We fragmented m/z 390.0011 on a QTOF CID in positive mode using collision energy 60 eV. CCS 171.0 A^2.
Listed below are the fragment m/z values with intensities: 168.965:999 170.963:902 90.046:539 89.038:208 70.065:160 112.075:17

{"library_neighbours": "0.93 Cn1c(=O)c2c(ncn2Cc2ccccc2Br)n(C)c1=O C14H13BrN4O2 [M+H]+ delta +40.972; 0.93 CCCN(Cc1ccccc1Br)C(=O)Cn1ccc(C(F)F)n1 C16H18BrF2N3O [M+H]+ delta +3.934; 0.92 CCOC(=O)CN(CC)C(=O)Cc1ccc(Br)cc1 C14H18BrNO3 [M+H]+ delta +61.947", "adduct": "[M+H]+", "formula": "C14H16BrNO5S", "precursor_ion": "C14H17BrNO5S+", "smiles": "O=C(O)C1CCCN1C(=O)CS(=O)(=O)Cc1ccc(Br)cc1"}
